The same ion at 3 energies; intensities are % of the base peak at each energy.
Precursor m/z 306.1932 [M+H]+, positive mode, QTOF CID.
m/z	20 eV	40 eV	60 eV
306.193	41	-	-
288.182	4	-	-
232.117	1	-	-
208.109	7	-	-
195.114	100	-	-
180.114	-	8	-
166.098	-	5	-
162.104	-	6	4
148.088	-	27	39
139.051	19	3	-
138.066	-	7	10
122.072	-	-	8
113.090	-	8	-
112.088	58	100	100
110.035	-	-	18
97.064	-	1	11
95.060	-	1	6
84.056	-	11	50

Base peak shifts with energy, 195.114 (C10H15N2O2+) first, then 112.088 (C5H10N3+) at the top of the ramp.
Annotate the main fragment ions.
195.114 C10H15N2O2+; 148.088 C8H10N3+; 139.051 C6H7N2O2+; 138.066 C6H8N3O+; 112.088 C5H10N3+; 110.035 C4H4N3O+; 84.056 C3H6N3+
Elemental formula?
C15H23N5O2
Canonical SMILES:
n1[nH]c(NC(=O)CCCc2nc(C(C)(C)C)no2)cc1CC
